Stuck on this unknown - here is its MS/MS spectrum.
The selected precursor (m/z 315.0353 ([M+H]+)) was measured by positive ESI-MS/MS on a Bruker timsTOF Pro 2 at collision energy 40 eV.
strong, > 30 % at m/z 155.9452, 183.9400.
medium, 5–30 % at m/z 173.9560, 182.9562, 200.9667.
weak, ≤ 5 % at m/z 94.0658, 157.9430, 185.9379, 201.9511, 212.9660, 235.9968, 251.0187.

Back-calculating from [M+H]+, 315.0353 - 1.0073 yields a neutral mass of 314.0280 Da.
The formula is C12H15BrN2O3 (+4.5 ppm, RDBE 6).
Fragment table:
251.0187 C11H12BrN2+, loss of CH4O3
200.9667 C6H6BrN2O+, loss of C6H10O2
183.9400 C6H3BrNO+, loss of C6H13NO2
182.9562 C6H4BrN2+, loss of C6H12O3
155.9452 C5H3BrN+, loss of C7H13NO3
For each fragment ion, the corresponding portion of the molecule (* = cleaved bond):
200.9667 *NC(=O)c1ccc(Br)cn1
183.9400 *C(=O)c1ccc(Br)cn1
155.9452 *c1ccc(Br)cn1
Answer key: (2S,3S)-2-[(5-bromopyridin-2-yl)formamido]-3-methylpentanoic acid (C12H15BrN2O3); SMILES CCC(C)C(NC(=O)c1ccc(Br)cn1)C(=O)O
Without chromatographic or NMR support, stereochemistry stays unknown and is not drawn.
